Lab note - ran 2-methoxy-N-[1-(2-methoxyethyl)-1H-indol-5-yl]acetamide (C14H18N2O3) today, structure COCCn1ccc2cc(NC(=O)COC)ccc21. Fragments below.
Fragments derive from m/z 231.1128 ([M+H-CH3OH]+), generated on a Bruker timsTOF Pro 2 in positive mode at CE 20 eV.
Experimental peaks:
mz,intensity,formula
199.0866,100,C12H11N2O+
203.1187,100,C12H15N2O+
231.1131,98,C13H15N2O2+
171.0924,38,C11H11N2+
145.0778,11,C9H9N2+
172.0629,10,C10H8N2O+
190.1107,9,C11H14N2O+
173.1072,5,C11H13N2+
160.0767,4,C10H10NO+
158.0813,3,
143.0719,3,C10H9N+
159.0914,3,C10H11N2+
Collision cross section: 151.8
